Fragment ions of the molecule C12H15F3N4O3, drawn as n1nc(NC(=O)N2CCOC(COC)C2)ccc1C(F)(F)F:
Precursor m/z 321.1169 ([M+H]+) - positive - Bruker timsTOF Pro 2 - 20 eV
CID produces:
- BIG PEAKS [>30%]: 132.1024,190.0226
- MID-SIZE PEAKS [5-30%]: 321.1165,102.0556,158.0819
- SMALL PEAKS [<5%]: 114.0560,116.0717,100.0762
